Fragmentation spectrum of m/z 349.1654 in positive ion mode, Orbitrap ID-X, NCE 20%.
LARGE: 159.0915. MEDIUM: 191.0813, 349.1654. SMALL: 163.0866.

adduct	[M+H]+
formula	C20H20N4O2
fragments	191.0813 C10H11N2O2+, 163.0866 C9H11N2O+, 159.0915 C10H11N2+
rdbe	13
groups	amide, benzene ring, pyridine
smiles	O=c1cc2c(nn1C(C)C(=O)Nc1cc(C)nc3ccccc13)CCC2
